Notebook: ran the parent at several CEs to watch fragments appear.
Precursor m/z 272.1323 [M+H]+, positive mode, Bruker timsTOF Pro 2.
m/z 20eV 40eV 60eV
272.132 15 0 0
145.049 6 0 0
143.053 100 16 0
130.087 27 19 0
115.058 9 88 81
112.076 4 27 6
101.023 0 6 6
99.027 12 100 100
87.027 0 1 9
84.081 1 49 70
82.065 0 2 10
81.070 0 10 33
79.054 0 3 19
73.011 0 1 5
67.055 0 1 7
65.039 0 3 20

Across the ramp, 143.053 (C7H11OS+) is the base peak at the low end and 99.027 (C5H7S+) at the high end.
FORMULA	C13H21NO3S
SMILES	CC1(C(=O)O)CCN(C(=O)CC2CCSCC2)C1
